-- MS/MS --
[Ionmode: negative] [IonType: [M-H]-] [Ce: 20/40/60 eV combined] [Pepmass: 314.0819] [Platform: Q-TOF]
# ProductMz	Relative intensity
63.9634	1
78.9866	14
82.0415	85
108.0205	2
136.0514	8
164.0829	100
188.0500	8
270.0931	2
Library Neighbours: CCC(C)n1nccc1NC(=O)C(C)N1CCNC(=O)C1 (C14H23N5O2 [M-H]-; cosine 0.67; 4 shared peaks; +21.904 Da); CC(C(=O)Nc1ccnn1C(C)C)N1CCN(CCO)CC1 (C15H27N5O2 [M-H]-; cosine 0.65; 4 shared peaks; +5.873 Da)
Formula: C12H17N3O5S
Fragments: 188.0500 C6H10N3O2S-, 164.0829 C8H10N3O-, 136.0514 C6H6N3O-, 82.0415 C3H4N3-, 78.9866 CH3O2S-
Rdbe: 6
Smiles: CS(=O)(=O)CCn1ccc(NC(=O)C2(C(=O)O)CCC2)n1
